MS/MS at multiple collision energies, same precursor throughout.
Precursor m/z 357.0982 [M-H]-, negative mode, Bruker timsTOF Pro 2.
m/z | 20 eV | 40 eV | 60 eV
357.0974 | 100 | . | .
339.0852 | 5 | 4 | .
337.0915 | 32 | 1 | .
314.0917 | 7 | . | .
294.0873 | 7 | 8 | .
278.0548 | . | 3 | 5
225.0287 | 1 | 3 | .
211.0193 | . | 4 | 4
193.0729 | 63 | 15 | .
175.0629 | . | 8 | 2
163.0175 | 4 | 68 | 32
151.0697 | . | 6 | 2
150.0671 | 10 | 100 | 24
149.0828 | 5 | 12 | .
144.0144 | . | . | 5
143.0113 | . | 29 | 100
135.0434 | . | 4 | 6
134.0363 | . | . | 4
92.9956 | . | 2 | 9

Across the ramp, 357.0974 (C15H13F4N4O2-) is the base peak at the low end and 143.0113 (C7H2F3-) at the high end.
Question: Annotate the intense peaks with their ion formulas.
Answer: 337.0915 C15H12F3N4O2-, 193.0729 C8H9N4O2-, 163.0175 C7H3F4-, 150.0671 C7H8N3O-, 149.0828 C7H9N4-, 143.0113 C7H2F3-
Question: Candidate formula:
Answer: C15H14F4N4O2
Question: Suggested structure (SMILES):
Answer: CC(C)c1n[nH]c(C(N)=O)c1NC(=O)c1cccc(C(F)(F)F)c1F
